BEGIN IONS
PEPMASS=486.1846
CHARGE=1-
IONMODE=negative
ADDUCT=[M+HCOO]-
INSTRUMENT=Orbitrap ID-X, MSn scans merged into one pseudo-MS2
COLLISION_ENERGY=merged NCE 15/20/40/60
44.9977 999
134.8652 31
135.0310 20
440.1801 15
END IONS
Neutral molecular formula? C24H25F2N3O3. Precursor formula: C25H26F2N3O5-. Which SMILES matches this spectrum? Cc1cc(-c2noc(CCC(=O)N3CCCC3CC(O)c3ccc(F)cc3)n2)ccc1F.
